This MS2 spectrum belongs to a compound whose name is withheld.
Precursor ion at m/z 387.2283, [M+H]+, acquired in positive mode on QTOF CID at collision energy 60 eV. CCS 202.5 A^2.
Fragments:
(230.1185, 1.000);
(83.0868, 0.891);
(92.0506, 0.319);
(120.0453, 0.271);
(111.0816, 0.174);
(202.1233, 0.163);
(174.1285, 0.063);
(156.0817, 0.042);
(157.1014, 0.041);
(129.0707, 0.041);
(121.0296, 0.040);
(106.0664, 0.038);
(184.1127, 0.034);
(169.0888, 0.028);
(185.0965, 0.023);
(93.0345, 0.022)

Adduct [M+H]+ -> M = 387.2283 - 1.0073 = 386.2210 Da
A 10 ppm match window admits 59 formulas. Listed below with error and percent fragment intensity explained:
C22H30N2O4 +1.2 ppm, 100%
C17H31ClN6O2 +3.4 ppm, 88%
C20H27FN6O -5.2 ppm, 99%
Parsimony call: C22H30N2O4 (+1.2 ppm, RDBE 9) beats C20H27FN6O, which covers the fragments equally but needs more heteroatom kinds.
Going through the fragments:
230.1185 C14H16NO2+, loss of C8H15NO2
202.1233 C13H16NO+, loss of C9H15NO3
174.1285 C12H16N+, loss of C10H15NO4
156.0817 C11H10N+, loss of C11H21NO4
121.0296 C7H5O2+, loss of C15H26N2O2
120.0453 C7H6NO+, loss of C15H25NO3
111.0816 C7H11O+, loss of C15H20N2O3
92.0506 C6H6N+, loss of C16H25NO4
83.0868 C6H11+, loss of C16H20N2O4
Final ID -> O=C(Nc1cccc(C(=O)N2CCOC3(CCOCC3)C2)c1)C1CCCCC1 | C22H30N2O4
